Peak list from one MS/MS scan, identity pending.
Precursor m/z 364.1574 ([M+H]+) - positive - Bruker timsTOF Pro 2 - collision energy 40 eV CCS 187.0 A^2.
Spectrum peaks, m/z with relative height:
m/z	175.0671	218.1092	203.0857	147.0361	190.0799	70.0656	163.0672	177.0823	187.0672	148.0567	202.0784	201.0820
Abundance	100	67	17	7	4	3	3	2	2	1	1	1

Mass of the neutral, [M+H]+ basis: 364.1574 - 1.0073 = 363.1501 Da
Accurate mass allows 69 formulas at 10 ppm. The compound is C20H18FN5O (+1.6 ppm, 14 rings plus double bonds).
Sub-formulas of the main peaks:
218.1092 C12H13FN3+, loss of C8H6N2O
190.0799 C10H9FN3+, loss of C10H10N2O
175.0671 C10H8FN2+, loss of C10H11N3O
147.0361 C8H4FN2+, loss of C12H15N3O
Fragment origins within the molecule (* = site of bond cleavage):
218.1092 *CN1CCN(c2cccc(F)c2C#N)CC1
Matched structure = 2-fluoro-6-{4-[(4-oxo-3,4-dihydroquinazolin-2-yl)methyl]piperazin-1-yl}benzonitrile, C20H18FN5O, N#Cc1c(F)cccc1N1CCN(Cc2nc3ccccc3c(=O)[nH]2)CC1
